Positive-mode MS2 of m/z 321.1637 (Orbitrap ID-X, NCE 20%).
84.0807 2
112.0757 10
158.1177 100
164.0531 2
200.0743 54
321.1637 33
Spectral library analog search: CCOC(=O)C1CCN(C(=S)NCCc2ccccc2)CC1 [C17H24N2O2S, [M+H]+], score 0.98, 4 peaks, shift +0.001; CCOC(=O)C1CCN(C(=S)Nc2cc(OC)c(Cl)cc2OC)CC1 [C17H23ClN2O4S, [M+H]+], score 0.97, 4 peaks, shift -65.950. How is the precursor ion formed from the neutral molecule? [M+H]+. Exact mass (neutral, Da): 320.1558. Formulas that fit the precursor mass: C17H21F5 (+0.3 ppm), C11H23F3N2O5 (+1.6 ppm), C17H24N2O2S (+1.8 ppm); 16 CHNOPSFCl formulas within 5 ppm. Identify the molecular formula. C17H24N2O2S. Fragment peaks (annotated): 200.0743 C9H14NO2S+, 158.1177 C8H16NO2+, 112.0757 C6H10NO+. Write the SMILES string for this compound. CCOC(=O)C1CCCN(C(=S)Nc2cc(C)cc(C)c2)C1.
